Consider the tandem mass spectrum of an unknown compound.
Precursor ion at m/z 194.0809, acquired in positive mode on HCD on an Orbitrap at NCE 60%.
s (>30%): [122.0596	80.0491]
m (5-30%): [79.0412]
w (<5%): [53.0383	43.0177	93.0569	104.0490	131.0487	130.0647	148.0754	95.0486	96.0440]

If [M+H]+ is correct, the neutral compound is 194.0809 - 1.0073 = 193.0736 Da.
5 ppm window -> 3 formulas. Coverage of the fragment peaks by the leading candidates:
C8H13F2NS -0.3 ppm, 48%
C10H11NO3 -1.4 ppm, 100%
C5H12ClN5O +3.0 ppm, 48%
For C10H11NO3, m/z 122.0596 corresponds to C7H8NO+; C8H13F2NS offers no such fragment.
Taking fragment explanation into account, C10H11NO3 ranks highest (-1.4 ppm; RDBE 6).
Subformula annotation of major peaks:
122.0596 C7H8NO+, loss of C3H4O2
80.0491 C5H6N+, loss of C5H6O3
79.0412 C5H5N+, loss of C5H7O3
53.0383 C4H5+, loss of C6H7NO3
Parts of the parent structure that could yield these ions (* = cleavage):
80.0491 *c1cccnc1
79.0412 *c1cccnc1
Assigned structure O=C(O)C1CC(O)(c2cccnc2)C1; molecular formula C10H11NO3.
